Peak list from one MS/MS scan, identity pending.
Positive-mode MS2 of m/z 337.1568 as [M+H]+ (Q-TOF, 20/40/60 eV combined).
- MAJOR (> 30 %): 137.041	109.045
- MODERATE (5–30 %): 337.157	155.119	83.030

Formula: C17H21FN2O4. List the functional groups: carboxylic acid, amide, tertiary amine, benzene ring, piperazine, aryl fluoride. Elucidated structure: Fc1ccc(C(=O)N2CCN(C3(C(=O)O)CCOC3)CC2)c(C)c1.
